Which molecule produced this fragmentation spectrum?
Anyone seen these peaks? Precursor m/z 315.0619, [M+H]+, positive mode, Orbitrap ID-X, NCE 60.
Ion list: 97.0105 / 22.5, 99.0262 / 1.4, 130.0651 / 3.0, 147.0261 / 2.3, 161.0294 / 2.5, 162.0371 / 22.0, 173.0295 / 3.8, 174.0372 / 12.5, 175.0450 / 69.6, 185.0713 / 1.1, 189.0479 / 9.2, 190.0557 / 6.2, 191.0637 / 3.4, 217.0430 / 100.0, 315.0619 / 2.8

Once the [M+H]+ adduct is accounted for, M = 315.0619 - 1.0073 = 314.0546 Da.
My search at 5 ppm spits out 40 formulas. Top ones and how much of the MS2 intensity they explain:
C16H14N2OS2 -0.4 ppm, 100%
C8H16ClFN6S2 -1.3 ppm, 100%
C13H12F2N2O3S +3.0 ppm, 100%
C13H15FN2O2S2 -4.1 ppm, 100%
Candidate C16H14N2OS2 preferred (-0.4 ppm, RDBE 11); candidates such as C8H16ClFN6S2 achieve the same coverage only with more heteroatom kinds.
The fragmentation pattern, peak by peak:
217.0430 C11H9N2OS+, loss of C5H6S
190.0557 C10H10N2S+, loss of C6H5OS
189.0479 C10H9N2S+, loss of C6H6OS
175.0450 C10H9NS+, loss of C6H6NOS
174.0372 C10H8NS+, loss of C6H7NOS
162.0371 C9H8NS+, loss of C7H7NOS
97.0105 C5H5S+, loss of C11H10N2OS
Fragment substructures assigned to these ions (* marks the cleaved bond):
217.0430 *C(=O)NCc1ccnc(-c2cccs2)c1
190.0557 *NCc1ccnc(-c2cccs2)c1
189.0479 *NCc1ccnc(-c2cccs2)c1
175.0450 *Cc1ccnc(-c2cccs2)c1
Output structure O=C(Cc1ccsc1)NCc1ccnc(-c2cccs2)c1, formula C16H14N2OS2.
